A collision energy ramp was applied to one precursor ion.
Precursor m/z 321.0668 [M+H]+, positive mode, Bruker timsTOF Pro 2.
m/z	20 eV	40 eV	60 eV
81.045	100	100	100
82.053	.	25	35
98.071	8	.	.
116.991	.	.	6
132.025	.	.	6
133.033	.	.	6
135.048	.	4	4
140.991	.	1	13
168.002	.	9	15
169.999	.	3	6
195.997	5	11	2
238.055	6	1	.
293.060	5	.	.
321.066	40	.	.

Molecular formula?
C13H10ClFN6O
Best-matching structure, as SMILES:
O=C(NCc1ncc[nH]1)c1cn(-c2cccc(Cl)c2F)nn1
